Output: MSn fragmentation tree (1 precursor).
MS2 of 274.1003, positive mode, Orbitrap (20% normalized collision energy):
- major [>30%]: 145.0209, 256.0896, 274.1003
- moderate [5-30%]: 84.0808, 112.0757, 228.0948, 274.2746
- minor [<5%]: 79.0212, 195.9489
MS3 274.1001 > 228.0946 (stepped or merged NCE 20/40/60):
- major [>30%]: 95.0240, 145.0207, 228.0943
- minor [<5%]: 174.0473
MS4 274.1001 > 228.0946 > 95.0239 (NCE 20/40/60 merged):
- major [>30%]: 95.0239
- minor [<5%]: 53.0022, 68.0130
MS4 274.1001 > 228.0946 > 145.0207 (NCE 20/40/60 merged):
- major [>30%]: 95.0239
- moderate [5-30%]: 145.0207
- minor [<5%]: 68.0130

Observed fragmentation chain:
C11H14F2N3O3+ -(CH2O2)-> C10H12F2N3O+ -(C6H9F2N)-> C4H3N2O+
C11H14F2N3O3+ -(CH2O2)-> C10H12F2N3O+ -(C5H9N)-> C5H3F2N2O+
{"adduct": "[M+H]+", "formula": "C11H13F2N3O3", "smiles": "C1(C(=O)O)CCCN(C(=O)c2cnn(C(F)F)c2)C1"}
